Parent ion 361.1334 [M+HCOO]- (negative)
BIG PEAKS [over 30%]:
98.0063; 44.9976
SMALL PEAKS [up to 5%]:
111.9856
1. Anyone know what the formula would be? C16H20N4OS
2. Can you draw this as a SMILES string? O=C(NCC1CCN(c2ccccn2)CC1)Nc1cccs1
3. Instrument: Orbitrap ID-X
4. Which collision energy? NCE 60
